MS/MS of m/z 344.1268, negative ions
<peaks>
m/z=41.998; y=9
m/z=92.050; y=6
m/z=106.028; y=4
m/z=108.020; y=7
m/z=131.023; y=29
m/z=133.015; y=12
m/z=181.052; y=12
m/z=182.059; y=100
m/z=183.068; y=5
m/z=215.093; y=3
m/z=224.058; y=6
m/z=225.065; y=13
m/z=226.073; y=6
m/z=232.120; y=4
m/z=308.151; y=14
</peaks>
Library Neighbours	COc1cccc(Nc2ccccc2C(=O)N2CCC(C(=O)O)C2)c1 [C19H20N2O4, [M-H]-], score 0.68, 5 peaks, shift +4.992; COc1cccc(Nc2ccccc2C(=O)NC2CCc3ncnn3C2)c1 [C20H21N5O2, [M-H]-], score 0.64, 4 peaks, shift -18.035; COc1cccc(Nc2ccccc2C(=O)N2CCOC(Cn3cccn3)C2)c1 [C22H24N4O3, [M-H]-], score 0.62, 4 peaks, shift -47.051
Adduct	[M+Cl]-
Formula	C17H19N5O
Fragments	308.151 C17H18N5O-, 226.073 C11H8N5O-, 225.065 C11H7N5O-, 224.058 C11H6N5O-, 182.059 C10H6N4-, 181.052 C10H5N4-, 133.015 C5HN4O-, 131.023 C5HN5-
Groups	benzene ring, imidazole, pyrimidine
Smiles	c1ccc(Oc2nc(NC3CCCCC3)c3[nH]cnc3n2)cc1
Instrument	Orbitrap ID-X
Collision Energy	NCE 60%
